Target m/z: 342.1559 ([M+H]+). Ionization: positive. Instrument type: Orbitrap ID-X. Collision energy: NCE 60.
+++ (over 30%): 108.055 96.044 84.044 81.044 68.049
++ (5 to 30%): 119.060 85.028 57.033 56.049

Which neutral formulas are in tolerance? C15H21F2N5S (+0.1 ppm), C17H19N5O3 (-0.5 ppm), C12H20ClN9O (+2.0 ppm), C11H20N9O2P (+2.5 ppm), C16H23NO7 (+3.4 ppm); 21 CHNOPSFCl formulas within 5 ppm. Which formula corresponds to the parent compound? C17H19N5O3. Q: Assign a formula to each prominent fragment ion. 96.044 C5H6NO+, 81.044 C4H5N2+, 68.049 C4H6N+. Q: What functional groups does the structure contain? ester; amide; methoxy; benzene ring; imidazole; pyrazole. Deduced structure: COC(=O)C(C)(Cn1cnc2ccccc21)NC(=O)Cn1cccn1.
